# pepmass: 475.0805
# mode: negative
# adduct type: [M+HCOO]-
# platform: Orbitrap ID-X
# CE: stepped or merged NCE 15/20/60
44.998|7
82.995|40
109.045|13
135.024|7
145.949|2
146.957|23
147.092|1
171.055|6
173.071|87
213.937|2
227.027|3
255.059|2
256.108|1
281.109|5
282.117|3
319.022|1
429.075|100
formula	C21H19FN2O3S2
smiles	O=C(Cc1ccc(F)cc1)Nc1ccc2c(c1)N(S(=O)(=O)c1cccs1)CCC2
